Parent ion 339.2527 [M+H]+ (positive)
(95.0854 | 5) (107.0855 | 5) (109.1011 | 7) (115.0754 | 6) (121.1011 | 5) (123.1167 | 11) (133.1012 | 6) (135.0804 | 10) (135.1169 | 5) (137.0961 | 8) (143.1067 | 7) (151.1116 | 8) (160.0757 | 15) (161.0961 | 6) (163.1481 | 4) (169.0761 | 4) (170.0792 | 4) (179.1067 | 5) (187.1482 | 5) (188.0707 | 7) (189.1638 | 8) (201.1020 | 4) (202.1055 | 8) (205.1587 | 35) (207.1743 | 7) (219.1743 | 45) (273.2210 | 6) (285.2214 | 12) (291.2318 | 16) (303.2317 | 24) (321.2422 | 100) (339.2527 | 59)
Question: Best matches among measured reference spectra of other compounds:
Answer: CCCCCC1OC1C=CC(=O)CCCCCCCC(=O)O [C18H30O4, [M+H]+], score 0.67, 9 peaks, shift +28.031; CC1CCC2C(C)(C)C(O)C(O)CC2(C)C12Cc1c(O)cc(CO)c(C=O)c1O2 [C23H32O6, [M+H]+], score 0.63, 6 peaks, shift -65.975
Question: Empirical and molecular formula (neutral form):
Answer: C20H34O4
Question: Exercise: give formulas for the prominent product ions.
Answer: 321.2422 C20H33O3+, 303.2317 C20H31O2+, 291.2318 C19H31O2+, 219.1743 C15H23O+, 205.1587 C14H21O+
Question: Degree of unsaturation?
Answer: 4
Question: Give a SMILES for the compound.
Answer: CC1=CC(=O)C2C(C)(C)CCCC2(C)C1CCC(C)(O)C(O)CO
Question: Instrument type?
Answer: Orbitrap ID-X
Question: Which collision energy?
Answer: NCE 20
